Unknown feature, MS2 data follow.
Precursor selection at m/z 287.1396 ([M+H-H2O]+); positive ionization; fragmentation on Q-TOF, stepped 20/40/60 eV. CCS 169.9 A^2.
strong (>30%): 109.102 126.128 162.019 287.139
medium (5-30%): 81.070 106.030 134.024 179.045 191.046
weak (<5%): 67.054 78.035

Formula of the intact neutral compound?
C16H20N2O4
Structure, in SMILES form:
CC1CCC(O)(CNC(=O)c2cccc3oc(=O)[nH]c23)CC1
